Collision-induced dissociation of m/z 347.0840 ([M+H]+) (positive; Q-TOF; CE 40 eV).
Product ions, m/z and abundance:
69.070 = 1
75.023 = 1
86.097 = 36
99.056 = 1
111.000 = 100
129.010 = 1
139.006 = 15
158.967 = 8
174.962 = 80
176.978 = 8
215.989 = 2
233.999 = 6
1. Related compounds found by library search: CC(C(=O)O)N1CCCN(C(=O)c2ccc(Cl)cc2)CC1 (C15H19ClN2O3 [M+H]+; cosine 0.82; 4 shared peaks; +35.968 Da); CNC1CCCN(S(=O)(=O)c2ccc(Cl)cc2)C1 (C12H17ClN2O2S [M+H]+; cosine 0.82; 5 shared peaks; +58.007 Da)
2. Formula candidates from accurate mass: C18H16FO4P (-0.9 ppm), C11H17ClF6O3 (-0.9 ppm), C14H19ClN2O4S (+3.8 ppm), C10H23N2O5PS2 (-5.4 ppm); 117 CHNOPSFCl formulas within 10 ppm
3. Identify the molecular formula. C14H19ClN2O4S
4. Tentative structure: CC1(C)CC1NC(=O)C(CO)NS(=O)(=O)c1ccc(Cl)cc1
